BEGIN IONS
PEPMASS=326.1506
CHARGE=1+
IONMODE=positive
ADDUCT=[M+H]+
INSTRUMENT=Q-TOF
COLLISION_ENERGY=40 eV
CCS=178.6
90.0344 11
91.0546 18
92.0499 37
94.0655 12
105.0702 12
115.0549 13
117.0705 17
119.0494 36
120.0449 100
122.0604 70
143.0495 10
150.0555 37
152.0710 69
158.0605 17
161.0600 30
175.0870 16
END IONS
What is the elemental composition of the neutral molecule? C18H19N3O3. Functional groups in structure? amide, methoxy, benzene ring, pyridine. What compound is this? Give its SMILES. COCc1cncc(C(=O)N2CCc3c(cccc3C(N)=O)C2)c1.
